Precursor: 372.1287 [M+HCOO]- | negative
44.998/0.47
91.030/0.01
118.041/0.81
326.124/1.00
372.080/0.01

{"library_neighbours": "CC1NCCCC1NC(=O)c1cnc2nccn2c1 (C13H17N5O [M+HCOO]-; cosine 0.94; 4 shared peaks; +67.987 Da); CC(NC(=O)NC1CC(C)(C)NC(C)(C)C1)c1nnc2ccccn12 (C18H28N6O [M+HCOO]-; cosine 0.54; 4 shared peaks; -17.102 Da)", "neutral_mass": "327.1307", "formula": "C14H16F3N5O", "fragments": "326.124 C14H15F3N5O-, 118.041 C6H4N3-", "smiles": "O=C(NC1CCN(CC(F)(F)F)CC1)c1cnn2ccncc12", "instrument": "Orbitrap ID-X", "collision_energy": "stepped or merged NCE 15/20/60"}
